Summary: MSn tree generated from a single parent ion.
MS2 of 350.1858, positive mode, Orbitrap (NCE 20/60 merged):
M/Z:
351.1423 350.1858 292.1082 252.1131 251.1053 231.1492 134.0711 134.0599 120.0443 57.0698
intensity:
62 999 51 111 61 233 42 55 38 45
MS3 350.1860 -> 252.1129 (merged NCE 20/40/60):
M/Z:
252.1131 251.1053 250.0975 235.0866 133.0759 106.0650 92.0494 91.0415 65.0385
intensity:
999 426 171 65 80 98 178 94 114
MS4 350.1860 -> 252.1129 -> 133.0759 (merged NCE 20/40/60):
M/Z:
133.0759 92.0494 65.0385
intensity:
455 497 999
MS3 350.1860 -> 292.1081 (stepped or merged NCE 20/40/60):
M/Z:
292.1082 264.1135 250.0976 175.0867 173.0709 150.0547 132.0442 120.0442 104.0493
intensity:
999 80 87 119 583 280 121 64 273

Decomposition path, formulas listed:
C21H24N3O2+ -(C6H10O)-> C15H14N3O+ -(C7H5NO)-> C8H9N2+
C21H24N3O2+ -(C4H10)-> C17H14N3O2+
Ion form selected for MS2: [M+H]+. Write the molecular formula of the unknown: C21H23N3O2. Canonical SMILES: Cc1nc2ccccc2c(=O)n1-c1cccc(NC(=O)CC(C)(C)C)c1.
